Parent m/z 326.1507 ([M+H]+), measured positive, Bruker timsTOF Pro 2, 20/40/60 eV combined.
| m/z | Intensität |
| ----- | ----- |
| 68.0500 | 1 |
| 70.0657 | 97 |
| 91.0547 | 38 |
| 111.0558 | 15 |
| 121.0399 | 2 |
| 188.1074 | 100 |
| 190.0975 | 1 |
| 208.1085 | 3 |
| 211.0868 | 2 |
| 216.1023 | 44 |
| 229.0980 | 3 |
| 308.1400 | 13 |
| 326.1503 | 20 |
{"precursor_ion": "C18H20N3O3+", "formula": "C18H19N3O3", "rdbe": "11", "groups": "amide; phenol; benzene ring; pyridine; pyrrolidine", "smiles": "O=C(Nc1ncccc1O)C1CCCN1C(=O)Cc1ccccc1", "name": "N-(3-hydroxypyridin-2-yl)-1-(2-phenylacetyl)pyrrolidine-2-carboxamide"}
